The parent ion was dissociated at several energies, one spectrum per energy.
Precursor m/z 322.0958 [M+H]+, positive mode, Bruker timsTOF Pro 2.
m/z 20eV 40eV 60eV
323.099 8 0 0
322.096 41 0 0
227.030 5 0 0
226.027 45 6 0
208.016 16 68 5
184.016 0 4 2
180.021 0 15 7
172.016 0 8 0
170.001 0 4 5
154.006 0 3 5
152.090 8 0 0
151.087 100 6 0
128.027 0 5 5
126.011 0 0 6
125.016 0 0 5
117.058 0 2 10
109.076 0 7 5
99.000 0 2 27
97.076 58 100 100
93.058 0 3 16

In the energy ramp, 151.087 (C8H11N2O+) starts as the base peak and 97.076 (C5H9N2+) ends as it.
1. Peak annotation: 226.027 C10H9ClNO3+; 208.016 C10H7ClNO2+; 180.021 C9H7ClNO+; 151.087 C8H11N2O+; 97.076 C5H9N2+; 93.058 C6H7N+
2. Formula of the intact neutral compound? C15H16ClN3O3
3. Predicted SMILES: Cc1cc(C)n(CCC(=O)Nc2cc(Cl)cc(C(=O)O)c2)n1
